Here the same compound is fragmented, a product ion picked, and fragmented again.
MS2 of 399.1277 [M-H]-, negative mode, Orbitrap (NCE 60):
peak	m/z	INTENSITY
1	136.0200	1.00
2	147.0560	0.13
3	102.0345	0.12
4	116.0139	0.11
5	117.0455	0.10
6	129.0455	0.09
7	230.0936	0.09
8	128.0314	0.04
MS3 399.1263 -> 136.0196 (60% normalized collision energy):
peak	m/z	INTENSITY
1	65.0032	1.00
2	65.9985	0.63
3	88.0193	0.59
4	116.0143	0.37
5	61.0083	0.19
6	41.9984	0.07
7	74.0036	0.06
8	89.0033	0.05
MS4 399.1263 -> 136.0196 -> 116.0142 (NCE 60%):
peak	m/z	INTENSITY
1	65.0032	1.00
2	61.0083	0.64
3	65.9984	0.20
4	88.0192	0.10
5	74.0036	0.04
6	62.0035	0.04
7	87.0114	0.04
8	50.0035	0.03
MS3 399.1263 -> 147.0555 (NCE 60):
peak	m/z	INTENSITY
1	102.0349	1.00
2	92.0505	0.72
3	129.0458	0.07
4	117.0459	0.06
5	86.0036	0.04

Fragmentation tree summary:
C20H17F2N4O3- -(C12H10F2N2O2)-> C8H7N2O-
formula: C20H18F2N4O3
name: N-(2,4-DIFLUOROPHENYL)-2-[3-(MORPHOLINE-4-CARBONYL)-1H-INDAZOL-1-YL]ACETAMIDE
smiles: C1COCCN1C(=O)c1nn(CC(=O)Nc2ccc(F)cc2F)c2ccccc12
